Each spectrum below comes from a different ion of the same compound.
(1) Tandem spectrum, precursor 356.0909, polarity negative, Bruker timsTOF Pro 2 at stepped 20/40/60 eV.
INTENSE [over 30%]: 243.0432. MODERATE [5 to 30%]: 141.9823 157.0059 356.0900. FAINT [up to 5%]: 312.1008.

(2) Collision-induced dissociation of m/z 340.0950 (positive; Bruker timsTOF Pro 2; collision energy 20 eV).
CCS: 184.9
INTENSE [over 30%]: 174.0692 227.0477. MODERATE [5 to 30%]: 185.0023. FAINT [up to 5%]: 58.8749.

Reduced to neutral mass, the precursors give 357.0982 from 356.0909 as [M-H]-; 357.0983 from 340.0950 as [M+H-H2O]+.
Formula	C16H20ClNO6
Fragments	from the [M+H-H2O]+ precursor, 227.0477 C11H12ClO3+
Smiles	CCCOc1c(Cl)cc(C(=O)N2CCOCC2C(=O)O)cc1OC
